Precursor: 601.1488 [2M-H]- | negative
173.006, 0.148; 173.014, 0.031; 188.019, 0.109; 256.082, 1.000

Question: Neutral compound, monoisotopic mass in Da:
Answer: 301.0784
Question: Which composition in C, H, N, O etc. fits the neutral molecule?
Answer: C13H16FNO4S
Question: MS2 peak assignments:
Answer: 256.082 C12H15FNO2S-; 188.019 C7H7FNO2S-
Question: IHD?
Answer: 6
Question: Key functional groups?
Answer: carboxylic acid, sulfonamide, benzene ring, piperidine, aryl fluoride
Question: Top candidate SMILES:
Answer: Cc1cc(F)cc(S(=O)(=O)N2CCCC(C(=O)O)C2)c1
Question: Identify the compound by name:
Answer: (3R)-1-(3-fluoro-5-methylbenzenesulfonyl)piperidine-3-carboxylic acid
Question: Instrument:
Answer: Bruker timsTOF Pro 2
Question: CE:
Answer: 60 eV
Question: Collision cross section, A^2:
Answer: 224.5
